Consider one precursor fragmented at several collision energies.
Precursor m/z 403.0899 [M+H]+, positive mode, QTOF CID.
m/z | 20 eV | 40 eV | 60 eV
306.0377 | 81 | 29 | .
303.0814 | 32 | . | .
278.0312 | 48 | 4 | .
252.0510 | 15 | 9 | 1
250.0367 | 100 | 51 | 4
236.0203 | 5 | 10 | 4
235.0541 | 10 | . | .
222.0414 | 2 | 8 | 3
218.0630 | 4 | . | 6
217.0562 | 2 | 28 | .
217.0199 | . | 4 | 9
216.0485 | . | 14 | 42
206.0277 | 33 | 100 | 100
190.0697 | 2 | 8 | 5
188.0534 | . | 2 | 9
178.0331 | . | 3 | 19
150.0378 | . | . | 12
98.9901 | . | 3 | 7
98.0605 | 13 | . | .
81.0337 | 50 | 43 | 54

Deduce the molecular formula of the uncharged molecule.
C18H18N4O3S2
Proposed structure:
Cc1nnsc1C(=O)Nc1sc2c(c1C(=O)NCc1ccco1)CCCC2
